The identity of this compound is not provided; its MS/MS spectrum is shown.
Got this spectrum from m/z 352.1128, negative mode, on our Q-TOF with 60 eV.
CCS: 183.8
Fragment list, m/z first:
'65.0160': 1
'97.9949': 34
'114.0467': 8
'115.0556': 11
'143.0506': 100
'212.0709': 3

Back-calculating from [M-H]-, 352.1128 + 1.0073 yields a neutral mass of 353.1201 Da.
10 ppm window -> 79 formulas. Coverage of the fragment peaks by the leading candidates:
C19H19N3O2S +0.8 ppm, 100%
C12H19N9S2 -1.2 ppm, 100%
C14H22F3N3S2 -1.8 ppm, 100%
C14H20ClN7S +3.2 ppm, 100%
C16H17F2N3O4 +3.9 ppm, 100%
Tie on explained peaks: C19H19N3O2S vs C12H19N9S2. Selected C19H19N3O2S at +0.8 ppm, RDBE 12.
Main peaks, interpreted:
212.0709 C13H10NO2-, loss of C6H8N2S
143.0506 C10H7O-, loss of C9H11N3OS
115.0556 C9H7-, loss of C10H11N3O2S
114.0467 C9H6-, loss of C10H12N3O2S
97.9949 C3H2N2S-, loss of C16H16NO2
The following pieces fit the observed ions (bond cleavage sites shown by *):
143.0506 *c1cc2ccccc2cc1O
97.9949 *N(*)c1nccs1
Note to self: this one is O=C(c1cc2ccccc2cc1O)N1CCCN(c2nccs2)CC1, C19H19N3O2S.
